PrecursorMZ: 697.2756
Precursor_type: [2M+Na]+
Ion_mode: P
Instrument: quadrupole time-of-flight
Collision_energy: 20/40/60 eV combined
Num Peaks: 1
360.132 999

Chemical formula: C19H19N3O3. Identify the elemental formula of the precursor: C38H38N6NaO6+. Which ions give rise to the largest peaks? 360.132 C19H19N3NaO3+.
